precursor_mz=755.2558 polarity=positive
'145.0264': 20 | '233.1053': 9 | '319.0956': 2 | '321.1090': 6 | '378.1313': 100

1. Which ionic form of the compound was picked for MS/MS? [2M+H]+
2. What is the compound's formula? C20H18F3NO3
3. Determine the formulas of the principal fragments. 378.1313 C20H19F3NO3+; 145.0264 C7H4F3+
4. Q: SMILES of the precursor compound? C(C)c1cc2c(CN(C)Cc3cc(F)c(F)c(F)c3)cc(=O)oc2cc1O
5. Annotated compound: 6-ethyl-7-hydroxy-4-({methyl[(3,4,5-trifluorophenyl)methyl]amino}methyl)-2H-chromen-2-one
6. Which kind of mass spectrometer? Bruker timsTOF Pro 2
7. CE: stepped 20/40/60 eV
8. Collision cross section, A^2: 256.0
